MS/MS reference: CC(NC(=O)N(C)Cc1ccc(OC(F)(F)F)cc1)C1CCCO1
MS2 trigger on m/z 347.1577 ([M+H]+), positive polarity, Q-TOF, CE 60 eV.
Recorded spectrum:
175.037	100
109.045	35
68.996	6
83.030	4
127.036	2
